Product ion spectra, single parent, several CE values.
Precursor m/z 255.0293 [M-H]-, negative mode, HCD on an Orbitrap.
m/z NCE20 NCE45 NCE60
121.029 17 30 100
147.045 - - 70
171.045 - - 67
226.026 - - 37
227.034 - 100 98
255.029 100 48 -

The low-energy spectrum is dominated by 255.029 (C14H7O5-), the high-energy spectrum by 121.029 (C7H5O2-).
{"fragments": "227.034 C13H7O4-; 226.026 C13H6O4-; 121.029 C7H5O2-", "formula": "C14H8O5", "class": "Anthraquinones", "np_class": "Polyketides / Polycyclic aromatic polyketides", "smiles": "O=C1c2ccccc2C(=O)c2c(O)c(O)cc(O)c21", "name": "Purpurin"}
